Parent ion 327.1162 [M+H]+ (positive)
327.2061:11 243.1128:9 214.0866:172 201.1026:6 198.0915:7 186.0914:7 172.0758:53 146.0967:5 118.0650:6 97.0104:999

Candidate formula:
C18H18N2O2S
Elucidated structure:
Cc1ccc(-c2nocc2CCC(=O)NCc2cccs2)cc1
Compound:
3-[3-(4-METHYLPHENYL)-1,2-OXAZOL-4-YL]-N-[(THIOPHEN-2-YL)METHYL]PROPANAMIDE
Which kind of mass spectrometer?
Orbitrap ID-X
Energy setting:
NCE 30
